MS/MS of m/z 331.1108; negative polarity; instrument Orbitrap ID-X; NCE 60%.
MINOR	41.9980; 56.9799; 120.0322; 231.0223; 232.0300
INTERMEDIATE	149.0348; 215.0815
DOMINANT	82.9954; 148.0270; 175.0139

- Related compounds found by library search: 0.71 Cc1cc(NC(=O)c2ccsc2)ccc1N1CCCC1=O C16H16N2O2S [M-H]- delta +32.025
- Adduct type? [M-H]-
- Neutral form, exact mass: 332.1195
- Molecular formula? C17H20N2O3S
- Which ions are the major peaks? 231.0223 C11H7N2O2S-, 215.0815 C12H11N2O2-, 82.9954 C4H3S-
- Suggested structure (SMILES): CCCCC(=O)Nc1ccc(NC(=O)c2cccs2)cc1OC
